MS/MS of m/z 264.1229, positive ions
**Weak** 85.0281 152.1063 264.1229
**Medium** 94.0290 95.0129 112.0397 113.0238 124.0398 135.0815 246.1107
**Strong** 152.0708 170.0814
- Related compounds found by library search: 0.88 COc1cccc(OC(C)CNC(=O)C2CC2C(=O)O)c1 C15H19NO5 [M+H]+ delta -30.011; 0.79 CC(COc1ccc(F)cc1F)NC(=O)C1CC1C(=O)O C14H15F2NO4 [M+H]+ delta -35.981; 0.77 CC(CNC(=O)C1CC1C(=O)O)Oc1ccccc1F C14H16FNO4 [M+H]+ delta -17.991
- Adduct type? [M+H]+
- Possible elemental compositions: C14H17NO4 (-0.5 ppm), C9H18ClN5O2 (+2.7 ppm), C8H18N5O3P (+3.4 ppm), C15H13N5 (-5.6 ppm); 16 CHNOPSFCl formulas within 10 ppm
- Neutral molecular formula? C14H17NO4
- Give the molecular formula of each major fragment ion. 246.1107 C14H16NO3+; 170.0814 C8H12NO3+; 152.0708 C8H10NO2+; 124.0398 C6H6NO2+; 113.0238 C5H5O3+; 112.0397 C5H6NO2+; 95.0129 C5H3O2+; 94.0290 C5H4NO+
- Characteristic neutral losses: H2O (water) to 246.1107
- Anyone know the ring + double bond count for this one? 7
- Output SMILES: CC(CNC(=O)C1CC1C(=O)O)Oc1ccccc1
- What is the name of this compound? 2-[(2-phenoxypropyl)carbamoyl]cyclopropane-1-carboxylic acid
- Instrument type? Bruker timsTOF Pro 2
- CE: 20/40/60 eV combined
- Collision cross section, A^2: 162.1
